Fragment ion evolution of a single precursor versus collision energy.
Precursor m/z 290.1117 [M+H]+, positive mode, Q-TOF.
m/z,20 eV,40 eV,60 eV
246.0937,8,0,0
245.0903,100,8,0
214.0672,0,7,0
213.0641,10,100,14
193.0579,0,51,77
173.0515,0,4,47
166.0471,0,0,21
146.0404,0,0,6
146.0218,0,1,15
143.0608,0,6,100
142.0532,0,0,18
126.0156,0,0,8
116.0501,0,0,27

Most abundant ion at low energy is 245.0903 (C11H12F3N2O+); at high energy it is 143.0608 (C9H7N2+).
Formula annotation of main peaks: 245.0903 C11H12F3N2O+; 213.0641 C10H8F3N2+; 146.0218 C6H3F3N+; 143.0608 C9H7N2+
Q: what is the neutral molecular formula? C12H14F3N3O2
Structure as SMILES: COC1CC(C(N)=O)N(c2cccc(C(F)(F)F)n2)C1
